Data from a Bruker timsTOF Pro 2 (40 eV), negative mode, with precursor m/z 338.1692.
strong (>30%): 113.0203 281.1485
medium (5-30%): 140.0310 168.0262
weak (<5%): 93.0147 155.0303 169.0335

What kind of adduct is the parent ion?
[M-H]-
Mass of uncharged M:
339.1758
Proposed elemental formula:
C17H23F2N3O2
Detected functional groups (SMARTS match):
amide, tertiary amine, benzene ring, piperidine, aryl fluoride
Compound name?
2-(3,4-difluorophenyl)-N-methyl-2-[2-(4-methylpiperidin-1-yl)acetamido]acetamide
Inferred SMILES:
CNC(=O)C(NC(=O)CN1CCC(C)CC1)c1ccc(F)c(F)c1
